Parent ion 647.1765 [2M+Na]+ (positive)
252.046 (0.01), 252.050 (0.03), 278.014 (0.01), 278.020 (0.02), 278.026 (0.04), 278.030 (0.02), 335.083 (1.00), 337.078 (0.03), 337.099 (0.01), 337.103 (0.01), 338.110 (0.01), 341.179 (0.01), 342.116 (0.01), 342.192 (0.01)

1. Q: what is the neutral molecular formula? C14H17FN2O3S
2. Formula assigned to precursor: C28H34F2N4NaO6S2+
3. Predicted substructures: amide, imide, methoxy, urea, thioether, benzene ring, aryl fluoride
4. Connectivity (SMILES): COc1ccc(F)cc1CSCC(=O)NC(=O)NC1CC1
5. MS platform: Bruker timsTOF Pro 2
6. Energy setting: 40 eV
7. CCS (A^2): 243.0
